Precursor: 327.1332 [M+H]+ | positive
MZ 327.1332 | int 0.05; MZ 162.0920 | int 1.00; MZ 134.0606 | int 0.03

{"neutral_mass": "326.1267", "formula": "C18H18N2O4", "fragments": "162.0920 C10H12NO+; 134.0606 C8H8NO+", "smiles": "C1(c2ccncc2)OCCCC1NC(=O)c1cccc(C(=O)O)c1", "instrument": "Bruker timsTOF Pro 2", "collision_energy": "20 eV", "ccs": "179.2"}
